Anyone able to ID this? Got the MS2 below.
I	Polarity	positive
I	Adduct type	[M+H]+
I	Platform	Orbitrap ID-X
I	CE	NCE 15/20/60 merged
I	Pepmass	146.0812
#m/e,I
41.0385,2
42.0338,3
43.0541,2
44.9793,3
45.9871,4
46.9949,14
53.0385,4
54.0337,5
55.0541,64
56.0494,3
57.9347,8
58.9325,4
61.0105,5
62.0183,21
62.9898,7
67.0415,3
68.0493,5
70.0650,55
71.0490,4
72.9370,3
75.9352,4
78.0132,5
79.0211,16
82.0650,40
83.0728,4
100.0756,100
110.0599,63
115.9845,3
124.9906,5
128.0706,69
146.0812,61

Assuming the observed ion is [M+H]+, M is 146.0812 - 1.0073 = 145.0739 Da.
Got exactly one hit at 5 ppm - C6H11NO3, +0.2 ppm error, RDBE 2.
Given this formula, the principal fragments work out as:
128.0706 C6H10NO2+, loss of water (H2O)
110.0599 C6H8NO+, loss of two waters (H4O2)
100.0756 C5H10NO+, loss of formic acid (or H2O + CO) (CH2O2)
82.0650 C5H8N+, loss of CH4O3
70.0650 C4H8N+, loss of C2H4O3
68.0493 C4H6N+, loss of C2H6O3
55.0541 C4H7+, loss of C2H5NO3
The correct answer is 1-hydroxypiperidine-2-carboxylic acid, C6H11NO3, SMILES O=C(O)C1CCCCN1O.
So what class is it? Carboxylic acids and derivatives / Amino acids, peptides, and analogues
